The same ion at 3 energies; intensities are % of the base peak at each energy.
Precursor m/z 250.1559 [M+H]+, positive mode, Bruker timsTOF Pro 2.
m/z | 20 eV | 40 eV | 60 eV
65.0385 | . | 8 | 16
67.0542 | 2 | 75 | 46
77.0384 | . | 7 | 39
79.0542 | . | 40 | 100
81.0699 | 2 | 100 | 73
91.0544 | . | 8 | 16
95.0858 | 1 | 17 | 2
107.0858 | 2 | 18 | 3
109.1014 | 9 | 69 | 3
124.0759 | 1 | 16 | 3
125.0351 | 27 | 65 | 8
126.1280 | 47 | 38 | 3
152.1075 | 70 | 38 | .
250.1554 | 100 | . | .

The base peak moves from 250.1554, C13H20N3O2+, at the lowest energy to 79.0542, C6H7+, at the highest.
fragments: 152.1075 C9H14NO+, 126.1280 C8H16N+, 125.0351 C5H5N2O2+, 124.0759 C7H10NO+, 109.1014 C8H13+, 107.0858 C8H11+, 95.0858 C7H11+, 91.0544 C7H7+
formula: C13H19N3O2
smiles: Cc1cc(NC(=O)N2CCC3(CCC3)CC2)no1
name: N-(5-methyl-1,2-oxazol-3-yl)-7-azaspiro[3.5]nonane-7-carboxamide
